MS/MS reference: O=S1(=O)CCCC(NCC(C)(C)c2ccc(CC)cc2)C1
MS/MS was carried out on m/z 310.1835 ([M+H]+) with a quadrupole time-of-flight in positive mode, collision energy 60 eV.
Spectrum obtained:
77.040 = 8 C6H5+, 79.055 = 7 C6H7+, 91.055 = 72 C7H7+, 93.071 = 5 C7H9+, 103.055 = 16 C8H7+, 104.063 = 21 C8H8+, 105.070 = 14 C8H9+, 115.055 = 6 C9H7+, 117.071 = 26 C9H9+, 119.086 = 100 C9H11+, 133.102 = 3 C10H13+
